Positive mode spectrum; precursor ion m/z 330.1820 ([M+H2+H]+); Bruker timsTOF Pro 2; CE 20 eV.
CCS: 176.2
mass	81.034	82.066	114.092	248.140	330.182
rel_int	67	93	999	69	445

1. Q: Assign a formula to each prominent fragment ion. 114.092 C6H12NO+; 82.066 C5H8N+; 81.034 C5H5O+
2. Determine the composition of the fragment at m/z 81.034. C5H5O+
3. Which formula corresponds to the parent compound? C18H21N3O3
4. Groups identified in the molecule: amide; alcohol; pyridine
5. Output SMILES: O=C(NC1CCC(O)CC1)c1ncccc1OCc1ccncc1
